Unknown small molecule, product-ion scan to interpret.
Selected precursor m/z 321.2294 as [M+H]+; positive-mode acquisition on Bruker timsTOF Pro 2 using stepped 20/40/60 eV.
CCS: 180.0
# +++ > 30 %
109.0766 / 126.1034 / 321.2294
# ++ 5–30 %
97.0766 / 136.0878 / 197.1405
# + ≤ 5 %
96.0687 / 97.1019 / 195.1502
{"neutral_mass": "320.2212", "precursor_ion": "C17H29N4O2+", "fragments": "197.1405 C9H17N4O+; 136.0878 C7H10N3+; 126.1034 C6H12N3+; 109.0766 C6H9N2+; 97.0766 C5H9N2+", "formula": "C17H28N4O2", "rdbe": "6", "groups": "amide; imidazole", "smiles": "CC(NC(=O)CC1CCCCC1)C(=O)NCCc1nccn1C", "name": "2-(2-cyclohexylacetamido)-N-[2-(1-methyl-1H-imidazol-2-yl)ethyl]propanamide"}
